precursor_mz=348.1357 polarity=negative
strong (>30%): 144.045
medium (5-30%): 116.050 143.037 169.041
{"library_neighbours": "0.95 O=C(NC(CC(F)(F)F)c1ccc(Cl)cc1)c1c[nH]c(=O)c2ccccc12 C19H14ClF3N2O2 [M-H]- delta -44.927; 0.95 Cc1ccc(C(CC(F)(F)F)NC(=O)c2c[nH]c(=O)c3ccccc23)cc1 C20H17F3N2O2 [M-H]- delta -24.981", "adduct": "[M-H]-", "candidate_formulas": "C20H19N3O3 (+1.0 ppm), C19H24ClNO3 (-4.3 ppm), C14H27ClF3NOS (-6.9 ppm), C8H16F5N9O (+9.1 ppm); 65 CHNOPSFCl formulas within 10 ppm", "formula": "C20H19N3O3", "fragments": "169.041 C10H5N2O-; 144.045 C9H6NO-; 143.037 C9H5NO-", "groups": "amide; benzene ring; pyridine", "smiles": "CC(=O)NCC(NC(=O)c1c[nH]c(=O)c2ccccc12)c1ccccc1", "instrument": "Bruker timsTOF Pro 2", "collision_energy": "60 eV", "ccs": "191.3"}
